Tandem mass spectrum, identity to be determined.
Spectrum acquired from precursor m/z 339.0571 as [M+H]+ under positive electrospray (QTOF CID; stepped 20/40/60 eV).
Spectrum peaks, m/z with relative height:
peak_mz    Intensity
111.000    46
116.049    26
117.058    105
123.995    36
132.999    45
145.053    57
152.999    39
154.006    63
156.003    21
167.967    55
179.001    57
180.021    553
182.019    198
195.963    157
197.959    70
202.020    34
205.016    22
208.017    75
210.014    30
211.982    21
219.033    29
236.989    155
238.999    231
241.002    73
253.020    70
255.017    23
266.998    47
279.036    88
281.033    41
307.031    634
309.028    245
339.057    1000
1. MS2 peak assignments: 307.031 C14H12ClN2O2S+; 279.036 C13H12ClN2OS+; 266.998 C11H8ClN2O2S+; 253.020 C11H10ClN2OS+; 236.989 C10H6ClN2OS+; 202.020 C10H6N2OS+; 195.963 C8H3ClNOS+; 179.001 C8H4ClN2O+
2. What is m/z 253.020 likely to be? C11H10ClN2OS+
3. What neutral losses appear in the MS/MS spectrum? CH4O (methanol) to 307.031
4. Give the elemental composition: C15H15ClN2O3S
5. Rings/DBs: 9
6. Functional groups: ester; methoxy; thioether; benzene ring; pyrimidine; aryl chloride
7. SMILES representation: C=CCn1c(SC(C)C(=O)OC)nc2ccc(Cl)cc2c1=O
8. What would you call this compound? methyl 2-{[6-chloro-4-oxo-3-(prop-2-en-1-yl)-3,4-dihydroquinazolin-2-yl]sulfanyl}propanoate
